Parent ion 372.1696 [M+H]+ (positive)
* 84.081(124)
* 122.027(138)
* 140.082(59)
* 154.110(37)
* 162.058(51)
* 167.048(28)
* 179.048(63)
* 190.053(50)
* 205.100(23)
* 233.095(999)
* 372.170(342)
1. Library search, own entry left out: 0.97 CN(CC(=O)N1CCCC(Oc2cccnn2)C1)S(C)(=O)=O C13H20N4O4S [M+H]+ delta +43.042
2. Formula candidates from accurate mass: C15H25N5O4S (-1.1 ppm), C15H28ClF2N3OS (+3.7 ppm), C16H26F4NO2P (-3.8 ppm), C11H18F5N9 (+4.8 ppm), C10H20F3N9O3 (-4.8 ppm); 36 CHNOPSFCl formulas within 5 ppm
3. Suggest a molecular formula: C15H25N5O4S
4. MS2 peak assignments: 233.095 C9H17N2O3S+, 179.048 C5H11N2O3S+, 140.082 C6H10N3O+, 122.027 C3H8NO2S+, 84.081 C5H10N+
5. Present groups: amide; sulfonamide; piperidine
6. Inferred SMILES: CN(C)c1nccnc1OC1CCCN(C(=O)CN(C)S(C)(=O)=O)C1
7. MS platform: Orbitrap ID-X
8. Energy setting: NCE 20%
